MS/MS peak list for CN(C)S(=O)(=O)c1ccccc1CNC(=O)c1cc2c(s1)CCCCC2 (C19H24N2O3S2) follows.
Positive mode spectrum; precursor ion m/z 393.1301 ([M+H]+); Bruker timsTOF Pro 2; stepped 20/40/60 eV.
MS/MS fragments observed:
m/z 117.0705 = 34; 179.0532 = 1000; 181.0497 = 53; 348.0730 = 367; 350.0699 = 40.
CCS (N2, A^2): 194.5
